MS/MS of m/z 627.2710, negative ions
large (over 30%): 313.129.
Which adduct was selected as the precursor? [2M-H]-
What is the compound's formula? C16H18N4O3
For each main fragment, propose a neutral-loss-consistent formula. 313.129 C16H17N4O3-
Instrument: Bruker timsTOF Pro 2
Collision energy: 20 eV
CCS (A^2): 236.2
